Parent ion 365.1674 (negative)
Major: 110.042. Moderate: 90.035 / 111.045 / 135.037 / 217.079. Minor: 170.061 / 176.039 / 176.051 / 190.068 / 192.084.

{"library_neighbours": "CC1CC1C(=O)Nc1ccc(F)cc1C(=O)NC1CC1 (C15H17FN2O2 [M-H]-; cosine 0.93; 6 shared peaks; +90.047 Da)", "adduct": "[M-H]-", "candidate_formulas": "C16H31ClN2O3S (+0.8 ppm), C22H23FN2O2 (+0.9 ppm), C16H30O7S (+9.4 ppm); 63 CHNOPSFCl formulas within 10 ppm", "formula": "C22H23FN2O2", "rdbe": "12", "smiles": "CC1CC1C(=O)Nc1ccc(F)cc1C(=O)NC1CCc2ccccc2C1", "instrument": "Bruker timsTOF Pro 2", "collision_energy": "60 eV", "ccs": "190.6"}
